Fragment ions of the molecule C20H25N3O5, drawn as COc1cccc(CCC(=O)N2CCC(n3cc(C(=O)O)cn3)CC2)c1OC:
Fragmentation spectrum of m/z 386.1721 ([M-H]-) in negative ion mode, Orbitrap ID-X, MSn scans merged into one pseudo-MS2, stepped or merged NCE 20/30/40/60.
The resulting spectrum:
41.0031/6 51.0239/12 67.0297/100 105.0346/9 117.0347/11 123.0452/7 133.0296/19 135.0450/15
161.0244/47 161.0603/6 162.0321/9 176.0476/23 177.0551/13 191.0708/17 342.1819/15 386.1721/95
